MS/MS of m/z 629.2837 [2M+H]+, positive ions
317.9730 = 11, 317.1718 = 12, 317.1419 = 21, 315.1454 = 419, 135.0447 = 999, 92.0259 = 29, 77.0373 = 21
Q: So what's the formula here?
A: C16H18N4O3
Q: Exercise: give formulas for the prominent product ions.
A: 315.1454 C16H19N4O3+, 135.0447 C8H7O2+
Q: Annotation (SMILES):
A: c1cc(C(=O)NCCNC(=O)c2cncnc2C)ccc1OC
Q: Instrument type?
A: Bruker timsTOF Pro 2
Q: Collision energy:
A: 20/40/60 eV combined
